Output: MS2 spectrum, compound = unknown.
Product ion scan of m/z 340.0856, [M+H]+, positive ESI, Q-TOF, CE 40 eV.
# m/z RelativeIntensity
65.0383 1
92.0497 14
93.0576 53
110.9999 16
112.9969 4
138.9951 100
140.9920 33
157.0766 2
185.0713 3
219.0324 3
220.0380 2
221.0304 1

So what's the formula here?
C18H14ClN3O2
Please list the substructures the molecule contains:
amide, benzene ring, pyridine, aryl chloride
Assigned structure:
O=C(Nc1ncccc1OCc1ccncc1)c1ccc(Cl)cc1
